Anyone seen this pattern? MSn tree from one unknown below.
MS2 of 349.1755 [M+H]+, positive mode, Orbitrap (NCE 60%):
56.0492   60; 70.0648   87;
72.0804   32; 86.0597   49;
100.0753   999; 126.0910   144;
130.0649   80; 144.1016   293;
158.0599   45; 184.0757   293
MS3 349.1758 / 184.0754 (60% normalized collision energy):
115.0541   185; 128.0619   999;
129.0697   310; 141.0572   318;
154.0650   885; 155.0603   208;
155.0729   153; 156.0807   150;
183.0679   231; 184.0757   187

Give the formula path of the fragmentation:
C18H25N2O5+, minus C6H15NO4 gives C12H10NO+
Formula	C18H24N2O5
Smiles	COC(=O)Cc1c[nH]c2ccc(OCC(O)CN3CCOCC3)cc12
Name	methyl {5-[2-hydroxy-3-(4-morpholinyl)propoxy]-1H-indol-3-yl}acetate
